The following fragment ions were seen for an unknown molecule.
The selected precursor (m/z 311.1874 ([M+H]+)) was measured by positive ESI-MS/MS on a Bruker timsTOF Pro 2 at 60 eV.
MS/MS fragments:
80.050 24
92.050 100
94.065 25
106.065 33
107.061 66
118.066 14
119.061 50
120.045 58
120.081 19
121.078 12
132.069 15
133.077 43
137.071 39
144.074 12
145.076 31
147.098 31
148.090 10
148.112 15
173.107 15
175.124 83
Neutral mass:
310.1794
Proposed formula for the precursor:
C18H23N4O+
Peak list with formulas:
175.124 C11H15N2+; 120.045 C7H6NO+; 119.061 C7H7N2+; 107.061 C6H7N2+; 92.050 C6H6N+
Assign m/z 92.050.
C6H6N+
Which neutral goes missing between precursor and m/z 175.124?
C7H8N2O
Write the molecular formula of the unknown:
C18H22N4O
Calculate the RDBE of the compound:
10
Present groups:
amide; aniline nitrogen; pyridine; piperidine
Compound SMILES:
Cc1ccc(C(=O)NCc2ccc(N3CCCCC3)nc2)cn1
